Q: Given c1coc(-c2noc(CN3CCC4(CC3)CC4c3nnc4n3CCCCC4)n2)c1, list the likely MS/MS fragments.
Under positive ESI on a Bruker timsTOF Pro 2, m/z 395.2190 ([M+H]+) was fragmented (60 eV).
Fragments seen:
216.150 100
122.097 84
202.135 78
230.166 41
228.150 35
160.088 25
190.135 22
108.081 22
174.103 22
164.119 21
161.095 20
107.074 18
214.135 17
188.119 16
138.103 14
173.096 12
218.165 12
147.081 12
175.110 11
201.127 11
